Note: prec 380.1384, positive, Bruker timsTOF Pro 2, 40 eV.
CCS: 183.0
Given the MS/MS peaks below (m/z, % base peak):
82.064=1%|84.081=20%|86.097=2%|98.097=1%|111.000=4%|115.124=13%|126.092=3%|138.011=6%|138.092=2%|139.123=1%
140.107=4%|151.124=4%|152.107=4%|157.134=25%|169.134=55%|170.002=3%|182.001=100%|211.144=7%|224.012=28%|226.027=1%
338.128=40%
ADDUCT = [M+H]+
NEUTRAL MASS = 379.1299
PRECURSOR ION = C18H23ClN3O4+
FRAGMENTS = 338.128 C16H21ClN3O3+, 224.012 C10H7ClNO3+, 182.001 C8H5ClNO2+, 169.134 C9H17N2O+, 157.134 C8H17N2O+
NEUTRAL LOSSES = C2H2O (ketene) to 338.128
FORMULA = C18H22ClN3O4
RDBE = 9
GROUPS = amide; benzene ring; pyrrolidine; aryl chloride
SMILES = O=C(CCn1c(=O)oc2cc(Cl)ccc21)N(C)CC1CCN(C(C)=O)C1
